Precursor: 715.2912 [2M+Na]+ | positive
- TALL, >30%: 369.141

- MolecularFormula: C16H21F3N2O3
- Instrument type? Bruker timsTOF Pro 2
- Which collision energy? stepped 20/40/60 eV
- CCS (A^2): 246.0
